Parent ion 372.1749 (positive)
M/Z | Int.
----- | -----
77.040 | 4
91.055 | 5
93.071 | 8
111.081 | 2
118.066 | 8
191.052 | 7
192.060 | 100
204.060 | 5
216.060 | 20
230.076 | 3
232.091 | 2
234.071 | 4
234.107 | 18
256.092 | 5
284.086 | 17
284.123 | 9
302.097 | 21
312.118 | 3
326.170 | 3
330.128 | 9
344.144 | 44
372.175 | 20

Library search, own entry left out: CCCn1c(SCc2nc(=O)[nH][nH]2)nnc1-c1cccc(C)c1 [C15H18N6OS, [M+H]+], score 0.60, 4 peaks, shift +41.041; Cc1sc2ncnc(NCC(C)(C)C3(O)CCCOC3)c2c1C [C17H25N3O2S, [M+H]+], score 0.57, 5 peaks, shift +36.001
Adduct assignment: [M+H]+
Monoisotopic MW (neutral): 371.1667
What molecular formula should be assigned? C20H25N3O2S
Major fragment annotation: 344.144 C18H22N3O2S+; 302.097 C15H16N3O2S+; 234.107 C12H16N3S+; 216.060 C11H10N3S+; 192.060 C9H10N3S+
Rings/DBs: 10
Canonical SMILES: CCCn1c(SCC2CC3(CCC3)C(=O)O2)nnc1-c1cccc(C)c1
Which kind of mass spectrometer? Bruker timsTOF Pro 2
Collision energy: 40 eV
Collision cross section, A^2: 186.5
